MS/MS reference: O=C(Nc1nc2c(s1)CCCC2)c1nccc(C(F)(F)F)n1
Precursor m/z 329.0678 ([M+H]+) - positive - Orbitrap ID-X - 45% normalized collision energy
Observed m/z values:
79.054 (3) 149.032 (44)[C5H4F3N2+] 165.027 (3) 181.043 (100)[C8H9N2OS+] 311.057 (15)[C13H10F3N4S+] 329.068 (18)[C13H12F3N4OS+].
